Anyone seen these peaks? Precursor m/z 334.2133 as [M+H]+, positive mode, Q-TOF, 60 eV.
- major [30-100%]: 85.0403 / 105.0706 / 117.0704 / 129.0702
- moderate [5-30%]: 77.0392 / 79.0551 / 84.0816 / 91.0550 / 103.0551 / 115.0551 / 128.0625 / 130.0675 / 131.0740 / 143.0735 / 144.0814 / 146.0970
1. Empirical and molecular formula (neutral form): C18H27N3O3
2. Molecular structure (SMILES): c12ccccc1CC(CNC(=O)N1CCC(OCCO)CC1)NC2
3. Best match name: 4-(2-hydroxyethoxy)-N-[(1,2,3,4-tetrahydroisoquinolin-3-yl)methyl]piperidine-1-carboxamide
